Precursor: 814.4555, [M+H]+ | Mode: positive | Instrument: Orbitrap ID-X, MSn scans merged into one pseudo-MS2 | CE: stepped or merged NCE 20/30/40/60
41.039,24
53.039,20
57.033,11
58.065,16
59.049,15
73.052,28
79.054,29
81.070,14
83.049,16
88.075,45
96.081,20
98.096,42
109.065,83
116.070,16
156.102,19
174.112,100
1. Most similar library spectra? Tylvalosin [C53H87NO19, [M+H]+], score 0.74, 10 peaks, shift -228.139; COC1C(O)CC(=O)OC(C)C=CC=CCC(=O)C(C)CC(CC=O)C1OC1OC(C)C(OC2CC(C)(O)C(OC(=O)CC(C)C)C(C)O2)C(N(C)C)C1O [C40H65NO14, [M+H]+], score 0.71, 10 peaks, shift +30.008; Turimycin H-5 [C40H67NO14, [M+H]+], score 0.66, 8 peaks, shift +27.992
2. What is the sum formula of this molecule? C41H67NO15
3. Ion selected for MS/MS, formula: C41H68NO15+
4. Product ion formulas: 174.112 C8H16NO3+, 109.065 C7H9O+, 98.096 C6H12N+, 88.075 C4H10NO+, 79.054 C6H7+, 73.052 C3H7NO+, 53.039 C4H5+, 41.039 C3H5+
5. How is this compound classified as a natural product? Polyketides / Macrolides / Erythromycins
6. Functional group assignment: ester, lactone, aldehyde, alcohol, methoxy, tertiary amine
7. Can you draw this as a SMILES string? CCC(=O)OC1CC(=O)OC(C)CC=CC=CC(O)C(C)CC(CC=O)C(OC2OC(C)C(OC3CC(C)(O)C(OC(=O)CC)C(C)O3)C(N(C)C)C2O)C1OC
8. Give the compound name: Midecamycin
